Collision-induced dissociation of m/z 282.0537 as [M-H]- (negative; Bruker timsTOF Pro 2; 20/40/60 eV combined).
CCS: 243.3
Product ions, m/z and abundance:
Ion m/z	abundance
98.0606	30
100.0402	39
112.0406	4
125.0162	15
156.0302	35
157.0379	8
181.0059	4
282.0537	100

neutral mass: 283.0611
precursor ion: C13H13ClNO4-
formula: C13H14ClNO4
rdbe: 7
smiles: O=C(COCc1ccccc1Cl)NC1(C(=O)O)CC1
name: 1-{2-[(2-chlorophenyl)methoxy]acetamido}cyclopropane-1-carboxylic acid
